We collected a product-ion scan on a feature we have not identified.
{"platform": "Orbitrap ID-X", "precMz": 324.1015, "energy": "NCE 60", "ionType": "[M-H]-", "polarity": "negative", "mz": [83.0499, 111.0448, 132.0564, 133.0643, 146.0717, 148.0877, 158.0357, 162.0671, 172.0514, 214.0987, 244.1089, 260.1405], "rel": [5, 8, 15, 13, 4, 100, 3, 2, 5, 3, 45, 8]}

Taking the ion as [M-H]-, the neutral mass is 324.1015 + 1.0073 = 325.1088 Da.
For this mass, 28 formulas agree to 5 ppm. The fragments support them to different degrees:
C14H19N3O4S -2.6 ppm, 100%
C14H16FN3O5 +4.2 ppm, 96%
C13H17FN5O2P -5.0 ppm, 96%
Under C14H19N3O4S, m/z 260.1405 reads as C14H18N3O2-; under C14H16FN3O5 it has no valid formula.
Final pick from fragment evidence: C14H19N3O4S, at -2.6 ppm, RDBE 7.
With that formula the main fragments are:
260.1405 C14H18N3O2-, loss of sulfur dioxide (O2S)
244.1089 C13H14N3O2-, loss of CH4O2S
148.0877 C8H10N3-, loss of C6H8O4S
146.0717 C8H8N3-, loss of C6H10O4S
111.0448 C6H7O2-, loss of C8H11N3O2S
83.0499 C5H7O-, loss of C9H11N3O3S
Bond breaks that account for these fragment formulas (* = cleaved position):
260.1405 *N(C)c1ccc(NC(=O)C2CCOCC2)cc1N(*)C
111.0448 *C(=O)C1CCOCC1
83.0499 *C1CCOCC1
Structure: CN1c2ccc(NC(=O)C3CCOCC3)cc2N(C)S1(=O)=O (C14H19N3O4S).
